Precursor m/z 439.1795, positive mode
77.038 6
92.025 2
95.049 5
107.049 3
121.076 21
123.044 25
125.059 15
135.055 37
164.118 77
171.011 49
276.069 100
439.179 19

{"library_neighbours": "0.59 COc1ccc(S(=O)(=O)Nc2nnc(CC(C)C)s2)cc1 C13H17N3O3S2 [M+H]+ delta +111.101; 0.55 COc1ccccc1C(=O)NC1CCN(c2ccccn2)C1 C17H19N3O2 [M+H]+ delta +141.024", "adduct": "[M+H]+", "formula": "C23H26N4O3S", "fragments": "276.069 C14H14NO3S+, 171.011 C7H7O3S+, 164.118 C9H14N3+", "smiles": "COc1ccc(S(=O)(=O)Nc2ccc(CN3CCN(c4ccccn4)CC3)cc2)cc1", "instrument": "Orbitrap ID-X", "collision_energy": "NCE 15/20/30/60 merged"}
